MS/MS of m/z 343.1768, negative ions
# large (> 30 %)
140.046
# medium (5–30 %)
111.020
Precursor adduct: [M-H]-. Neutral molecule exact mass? 344.1848. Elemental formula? C18H24N4O3. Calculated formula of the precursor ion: C18H23N4O3-. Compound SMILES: CCc1ccc(C(NC(=O)N2CC3(C2)NC(=O)NC3=O)C(C)C)cc1. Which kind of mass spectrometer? Orbitrap ID-X. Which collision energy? NCE 30.
